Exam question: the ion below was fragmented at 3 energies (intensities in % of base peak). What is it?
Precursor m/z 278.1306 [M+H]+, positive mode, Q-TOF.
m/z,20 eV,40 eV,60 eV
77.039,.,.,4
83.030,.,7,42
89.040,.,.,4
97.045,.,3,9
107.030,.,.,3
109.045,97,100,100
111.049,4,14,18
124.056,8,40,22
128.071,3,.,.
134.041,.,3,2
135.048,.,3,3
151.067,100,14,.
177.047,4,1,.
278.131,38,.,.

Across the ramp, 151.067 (C8H8FN2+) is the base peak at the low end and 109.045 (C7H6F+) at the high end.
Fragment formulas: 151.067 C8H8FN2+, 109.045 C7H6F+. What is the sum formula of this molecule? C14H16FN3O2. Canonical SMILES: Fc1ccc(Cc2noc(NCC3CCCO3)n2)cc1.
